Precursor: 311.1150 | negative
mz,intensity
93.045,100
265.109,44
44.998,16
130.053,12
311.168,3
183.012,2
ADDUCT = [M+HCOO]-
FORMULA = C15H14N4O
PRECURSOR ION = C16H15N4O3-
FRAGMENTS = 265.109 C15H13N4O-, 130.053 C8H6N2-, 93.045 C5H5N2-
NEUTRAL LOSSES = CH2O2 (formic acid from the adduct) to 265.109
SMILES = Cn1ccc2cc(NC(=O)Nc3cccnc3)ccc21
INSTRUMENT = Orbitrap ID-X
COLLISION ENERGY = stepped or merged NCE 15/20/60
